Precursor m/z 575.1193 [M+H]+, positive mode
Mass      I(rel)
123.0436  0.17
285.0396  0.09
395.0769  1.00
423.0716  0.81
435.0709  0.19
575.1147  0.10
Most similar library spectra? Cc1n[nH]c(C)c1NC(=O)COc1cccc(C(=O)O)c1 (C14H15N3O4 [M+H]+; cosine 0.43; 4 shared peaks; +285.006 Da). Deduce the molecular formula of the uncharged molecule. C30H22O12. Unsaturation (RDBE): 20. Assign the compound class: Phenylpropanoids and polyketides > 2-arylbenzofuran flavonoids. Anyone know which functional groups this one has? lactone; phenol; alcohol; benzene ring. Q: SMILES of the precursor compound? O=C1Oc2cc(O)c3c(c2C12c1c(O)cc(O)cc1OC2c1ccc(O)c(O)c1)OC(c1ccc(O)c(O)c1)C(O)C3. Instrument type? Orbitrap ID-X. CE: 20% (normalized).
